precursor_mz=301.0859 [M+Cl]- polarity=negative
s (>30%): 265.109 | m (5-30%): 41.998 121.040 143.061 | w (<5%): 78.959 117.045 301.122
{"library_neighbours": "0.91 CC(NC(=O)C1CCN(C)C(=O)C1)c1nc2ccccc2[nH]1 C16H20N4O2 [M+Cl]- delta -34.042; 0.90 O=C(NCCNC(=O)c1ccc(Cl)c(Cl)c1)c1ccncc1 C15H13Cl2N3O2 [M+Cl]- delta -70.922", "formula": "C15H14N4O", "diagnostic_ions": "41.998 = cyanate", "smiles": "CC(NC(=O)c1cccnc1)c1nc2ccccc2[nH]1", "instrument": "Orbitrap ID-X", "collision_energy": "stepped or merged NCE 15/20/60"}
